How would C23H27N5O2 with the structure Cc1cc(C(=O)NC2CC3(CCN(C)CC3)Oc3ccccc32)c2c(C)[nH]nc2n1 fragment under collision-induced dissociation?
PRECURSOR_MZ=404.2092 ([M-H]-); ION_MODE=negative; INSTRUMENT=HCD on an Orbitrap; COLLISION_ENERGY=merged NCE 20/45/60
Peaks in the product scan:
strong (>30%): 146.0723 293.1046 404.2099
medium (5-30%): 41.9982 93.0344 118.0298 120.0457 232.0885 250.0988 265.1092
weak (<5%): 189.0779 199.0628 249.0927 275.0936
